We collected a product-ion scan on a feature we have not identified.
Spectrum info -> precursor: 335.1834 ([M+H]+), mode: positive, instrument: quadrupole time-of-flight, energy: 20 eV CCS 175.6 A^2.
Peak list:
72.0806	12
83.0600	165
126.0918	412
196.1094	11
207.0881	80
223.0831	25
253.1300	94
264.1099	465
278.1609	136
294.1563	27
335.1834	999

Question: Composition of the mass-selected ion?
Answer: C15H23N6O3+
Question: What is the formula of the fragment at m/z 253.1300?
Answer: C11H17N4O3+
Question: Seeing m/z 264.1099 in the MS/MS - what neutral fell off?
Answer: C4H9N
Question: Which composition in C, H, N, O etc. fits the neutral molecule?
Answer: C15H22N6O3
Question: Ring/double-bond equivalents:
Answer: 8
Question: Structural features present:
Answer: amide; tertiary amine; morpholine; imidazole
Question: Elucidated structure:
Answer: N(CC1OCCN(CC)C1c1cncn1C)C(=O)c1nonc1C
